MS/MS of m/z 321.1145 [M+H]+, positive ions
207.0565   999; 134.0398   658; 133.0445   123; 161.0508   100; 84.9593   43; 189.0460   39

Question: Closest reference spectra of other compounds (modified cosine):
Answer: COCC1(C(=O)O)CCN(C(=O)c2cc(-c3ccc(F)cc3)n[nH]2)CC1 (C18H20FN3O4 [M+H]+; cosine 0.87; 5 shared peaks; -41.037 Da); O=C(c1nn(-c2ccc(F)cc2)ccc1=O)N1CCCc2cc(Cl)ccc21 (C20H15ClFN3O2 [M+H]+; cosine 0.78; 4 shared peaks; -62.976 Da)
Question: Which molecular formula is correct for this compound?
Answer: C18H13FN4O
Question: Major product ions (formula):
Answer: 161.0508 C9H6FN2+
Question: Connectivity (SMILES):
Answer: Cc1ccccc1-c1noc(-c2cc(-c3ccc(F)cc3)n[nH]2)n1
Question: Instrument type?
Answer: Orbitrap ID-X
Question: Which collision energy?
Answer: NCE 60%
